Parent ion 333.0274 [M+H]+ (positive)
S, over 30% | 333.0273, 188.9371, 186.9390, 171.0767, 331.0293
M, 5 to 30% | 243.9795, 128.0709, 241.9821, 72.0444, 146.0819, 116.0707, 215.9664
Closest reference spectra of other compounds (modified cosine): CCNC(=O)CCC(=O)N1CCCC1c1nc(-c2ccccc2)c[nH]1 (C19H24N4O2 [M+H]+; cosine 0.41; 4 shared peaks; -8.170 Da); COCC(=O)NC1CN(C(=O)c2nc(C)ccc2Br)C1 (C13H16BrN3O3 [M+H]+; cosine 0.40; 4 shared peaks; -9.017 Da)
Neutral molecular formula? C12H17BrN2O2S
Any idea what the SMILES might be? CC(CN1CCOCC1)NC(=O)c1csc(Br)c1
Instrument: Bruker timsTOF Pro 2
Energy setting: 20 eV
Collision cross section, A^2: 163.4
